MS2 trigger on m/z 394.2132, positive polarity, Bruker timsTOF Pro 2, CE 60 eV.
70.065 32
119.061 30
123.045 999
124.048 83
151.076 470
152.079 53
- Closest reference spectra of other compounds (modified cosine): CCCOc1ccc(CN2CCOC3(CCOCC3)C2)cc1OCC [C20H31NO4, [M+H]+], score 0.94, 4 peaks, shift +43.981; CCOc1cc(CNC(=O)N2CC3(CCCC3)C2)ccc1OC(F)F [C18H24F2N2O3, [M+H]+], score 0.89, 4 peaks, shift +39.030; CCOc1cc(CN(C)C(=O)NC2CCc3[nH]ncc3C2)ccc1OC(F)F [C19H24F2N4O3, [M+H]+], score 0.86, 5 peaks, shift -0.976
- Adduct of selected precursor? [M+H]+
- Top-ranked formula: C23H27N3O3
- Class-specific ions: 70.065 = pyrrolinium (proline/pyrrolidine immonium)
- What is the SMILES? C1CCC(c2nc3ccccc3[nH]2)N1Cc1ccc(OC(=O)CC)c(OCC)c1
- Name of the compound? 4-{[2-(1H-1,3-benzodiazol-2-yl)pyrrolidin-1-yl]methyl}-2-ethoxyphenyl propanoate
